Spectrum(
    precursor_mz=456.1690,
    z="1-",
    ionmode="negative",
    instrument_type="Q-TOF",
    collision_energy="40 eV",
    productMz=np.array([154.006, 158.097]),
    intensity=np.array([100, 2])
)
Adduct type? [M+HCOO]-
Formulas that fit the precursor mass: C23H26ClN3O2 (-1.4 ppm), C16H22F5N5O2 (+3.5 ppm), C29H21N3 (-6.7 ppm), C14H29ClF3N3O5 (-9.7 ppm), C15H30Cl2F3N3O2 (+9.9 ppm); 114 CHNOPSFCl formulas within 10 ppm
Based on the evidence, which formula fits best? C23H26ClN3O2
Annotated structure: O=C(NCCC(=O)N1CCN(CC=Cc2ccccc2)CC1)c1ccc(Cl)cc1
